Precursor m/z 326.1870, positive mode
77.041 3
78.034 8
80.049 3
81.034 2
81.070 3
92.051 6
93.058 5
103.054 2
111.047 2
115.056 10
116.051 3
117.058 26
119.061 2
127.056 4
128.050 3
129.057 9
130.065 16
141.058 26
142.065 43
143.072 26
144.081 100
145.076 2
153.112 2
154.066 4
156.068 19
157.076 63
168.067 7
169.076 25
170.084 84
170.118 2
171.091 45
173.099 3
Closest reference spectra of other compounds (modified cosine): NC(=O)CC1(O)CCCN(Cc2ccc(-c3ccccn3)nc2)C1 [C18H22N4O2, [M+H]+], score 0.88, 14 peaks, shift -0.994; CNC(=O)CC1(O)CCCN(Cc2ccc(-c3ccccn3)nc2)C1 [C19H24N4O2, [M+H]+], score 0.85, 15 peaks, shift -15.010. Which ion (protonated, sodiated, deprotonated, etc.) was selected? [M+H]+. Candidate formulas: C19H23N3O2 (+2.1 ppm), C9H21F2N9O2 (+3.4 ppm), C16H27ClF3N (+4.0 ppm), C14H24ClN7 (+4.8 ppm), C15H29ClFNO3 (-7.0 ppm); 27 CHNOPSFCl formulas within 10 ppm. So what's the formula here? C19H23N3O2. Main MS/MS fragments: 171.091 C11H11N2+; 170.084 C11H10N2+; 157.076 C10H9N2+; 144.081 C10H10N+; 142.065 C10H8N+. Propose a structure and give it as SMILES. O=C(O)CCC1CCN(Cc2ccc(-c3ccccn3)nc2)CC1. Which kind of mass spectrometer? Bruker timsTOF Pro 2. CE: 60 eV. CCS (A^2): 187.4.
